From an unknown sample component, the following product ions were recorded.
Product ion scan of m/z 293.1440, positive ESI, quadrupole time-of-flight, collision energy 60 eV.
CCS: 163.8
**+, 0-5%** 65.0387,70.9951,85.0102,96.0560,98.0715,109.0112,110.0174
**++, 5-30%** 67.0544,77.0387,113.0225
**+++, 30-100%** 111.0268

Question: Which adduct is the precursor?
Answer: [M+H]+
Question: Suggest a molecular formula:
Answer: C14H20N4OS
Question: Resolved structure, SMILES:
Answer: CCn1cnnc1C1CN(Cc2sccc2C)CCO1
